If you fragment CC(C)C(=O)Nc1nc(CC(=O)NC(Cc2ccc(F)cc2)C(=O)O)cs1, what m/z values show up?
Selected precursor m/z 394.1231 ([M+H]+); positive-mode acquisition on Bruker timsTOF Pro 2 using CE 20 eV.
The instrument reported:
394.125:100[C18H21FN3O4S+] 348.119:46[C17H19FN3O2S+] 324.082:27[C14H15FN3O3S+] 211.054:12 183.059:11 229.065:9 278.077:6[C13H13FN3OS+]
